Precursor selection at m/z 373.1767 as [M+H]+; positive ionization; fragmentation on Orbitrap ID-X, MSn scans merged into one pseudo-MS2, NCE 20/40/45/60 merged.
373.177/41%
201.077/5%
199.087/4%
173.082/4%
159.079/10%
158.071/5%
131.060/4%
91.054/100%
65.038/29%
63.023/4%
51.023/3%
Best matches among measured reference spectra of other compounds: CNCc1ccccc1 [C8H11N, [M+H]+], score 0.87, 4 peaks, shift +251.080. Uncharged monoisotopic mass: 372.1699. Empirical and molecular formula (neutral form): C21H20N6O. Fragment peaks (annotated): 201.077 C10H9N4O+, 199.087 C12H11N2O+, 173.082 C9H9N4+, 159.079 C9H9N3+, 158.071 C9H8N3+, 91.054 C7H7+, 63.023 C5H3+. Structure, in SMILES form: Cc1c(C(=O)NCc2ccc(-n3ccnc3)nc2)cnn1Cc1ccccc1.
